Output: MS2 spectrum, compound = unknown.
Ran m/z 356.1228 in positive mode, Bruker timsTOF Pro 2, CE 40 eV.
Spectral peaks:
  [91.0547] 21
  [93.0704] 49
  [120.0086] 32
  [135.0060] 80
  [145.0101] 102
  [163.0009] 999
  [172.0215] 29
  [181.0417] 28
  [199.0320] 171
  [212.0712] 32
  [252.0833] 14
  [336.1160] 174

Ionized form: [M+H]+
Q: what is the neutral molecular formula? C16H16F3N3O3
Tentative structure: Cc1noc(C23CCCC2CN(C(=O)c2ccoc2C(F)(F)F)C3)n1
